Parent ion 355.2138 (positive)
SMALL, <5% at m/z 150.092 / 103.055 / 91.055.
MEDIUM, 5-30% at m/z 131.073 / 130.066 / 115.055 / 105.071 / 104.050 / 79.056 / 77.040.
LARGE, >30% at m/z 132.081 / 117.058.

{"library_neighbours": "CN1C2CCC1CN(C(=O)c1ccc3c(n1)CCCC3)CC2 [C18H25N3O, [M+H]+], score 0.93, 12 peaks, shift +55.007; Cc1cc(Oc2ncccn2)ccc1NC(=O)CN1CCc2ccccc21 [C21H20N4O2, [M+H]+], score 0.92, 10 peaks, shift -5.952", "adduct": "[M+H]+", "formula": "C20H26N4O2", "fragments": "132.081 C9H10N+, 130.066 C9H8N+, 117.058 C8H7N+, 115.055 C9H7+, 104.050 C7H6N+", "smiles": "c1cc(C(=O)N2CCCC(c3noc(C(C)C)n3)C2)nc2c1CCCC2", "name": "2-{3-[5-(propan-2-yl)-1,2,4-oxadiazol-3-yl]piperidine-1-carbonyl}-5,6,7,8-tetrahydroquinoline", "instrument": "Bruker timsTOF Pro 2", "collision_energy": "60 eV", "ccs": "187.6"}
